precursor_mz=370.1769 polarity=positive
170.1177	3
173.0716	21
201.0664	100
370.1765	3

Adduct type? [M+H]+
Exact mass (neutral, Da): 369.1689
Formulas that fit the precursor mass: C13H23N9O2S (+0.2 ppm), C20H23N3O4 (+2.1 ppm), C10H21F2N9O4 (+3.2 ppm), C13H20FN9O3 (+6.3 ppm); 66 CHNOPSFCl formulas within 10 ppm
What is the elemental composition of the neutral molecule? C20H23N3O4
Which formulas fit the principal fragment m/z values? 201.0664 C11H9N2O2+, 173.0716 C10H9N2O+
Count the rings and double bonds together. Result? 11
Structure, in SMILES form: Cc1nn(CC(=O)N2C(C(=O)O)CC3CCCCC32)c(=O)c2ccccc12
Which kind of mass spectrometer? Bruker timsTOF Pro 2
Energy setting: 20 eV
Collision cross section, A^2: 185.9
